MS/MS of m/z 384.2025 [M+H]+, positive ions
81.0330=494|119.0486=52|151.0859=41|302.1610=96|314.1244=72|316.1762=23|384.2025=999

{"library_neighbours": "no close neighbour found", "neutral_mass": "383.1957", "candidate_formulas": "C20H25N5O3 (-1.3 ppm), C11H27FN9O3P (-1.6 ppm), C15H34ClN5S2 (+2.1 ppm), C13H31ClN7O2P (-3.4 ppm); 27 CHNOPSFCl formulas within 5 ppm", "formula": "C20H25N5O3", "name": "8-(furan-2-ylmethyl)-3-isopentyl-1,6,7-trimethyl-1H-imidazo[2,1-f]purine-2,4(3H,8H)-dione", "smiles": "c1coc(Cn2c(C)c(C)n3c4c(=O)n(CCC(C)C)c(=O)n(C)c4nc23)c1", "instrument": "Orbitrap ID-X", "collision_energy": "NCE 20%"}
